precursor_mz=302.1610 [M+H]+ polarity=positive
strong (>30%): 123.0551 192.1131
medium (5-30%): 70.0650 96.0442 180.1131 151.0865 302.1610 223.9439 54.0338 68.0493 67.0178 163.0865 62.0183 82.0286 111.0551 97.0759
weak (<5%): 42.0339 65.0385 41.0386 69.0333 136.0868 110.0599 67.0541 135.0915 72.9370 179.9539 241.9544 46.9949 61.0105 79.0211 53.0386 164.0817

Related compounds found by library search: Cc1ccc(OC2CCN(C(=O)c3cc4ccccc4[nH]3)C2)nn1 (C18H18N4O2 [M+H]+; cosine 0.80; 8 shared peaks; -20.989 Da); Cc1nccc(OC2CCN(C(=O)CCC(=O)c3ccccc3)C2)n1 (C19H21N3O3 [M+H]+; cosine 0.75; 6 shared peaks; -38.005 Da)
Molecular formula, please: C15H19N5O2
Precursor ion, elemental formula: C15H20N5O2+
Assigned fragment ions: 192.1131 C10H14N3O+, 180.1131 C9H14N3O+, 123.0551 C6H7N2O+, 96.0442 C5H6NO+, 70.0650 C4H8N+
Substructures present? amide; pyrrolidine; pyrazole
Inferred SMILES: c1cc(OC2CCN(C(=O)c3c(C)n[nH]c3C)C2)nnc1C
Instrument: Orbitrap ID-X, MSn scans merged into one pseudo-MS2
CE: merged NCE 15/20/30/40/60
